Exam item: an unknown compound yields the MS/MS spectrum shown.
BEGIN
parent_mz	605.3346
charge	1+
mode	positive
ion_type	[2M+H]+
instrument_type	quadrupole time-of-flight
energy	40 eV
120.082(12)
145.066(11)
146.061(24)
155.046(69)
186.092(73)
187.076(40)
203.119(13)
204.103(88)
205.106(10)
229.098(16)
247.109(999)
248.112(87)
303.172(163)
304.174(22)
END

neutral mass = 302.1630
fragments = 303.172 C17H23N2O3+; 247.109 C13H15N2O3+; 204.103 C12H14NO2+; 186.092 C12H12NO+; 155.046 C6H7N2O3+
formula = C17H22N2O3
smiles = CC1=C(C(=O)OC(C)(C)C)C(c2ccc(C)cc2)NC(=O)N1
